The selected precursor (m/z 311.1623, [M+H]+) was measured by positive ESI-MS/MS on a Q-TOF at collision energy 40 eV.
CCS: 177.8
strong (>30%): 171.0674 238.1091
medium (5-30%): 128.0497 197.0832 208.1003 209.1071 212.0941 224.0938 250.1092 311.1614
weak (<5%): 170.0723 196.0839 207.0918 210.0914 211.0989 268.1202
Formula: C16H18N6O
Rdbe: 11
Smiles: OCC1CN(c2cc(-c3ccccc3)nc3ncnn23)CCN1
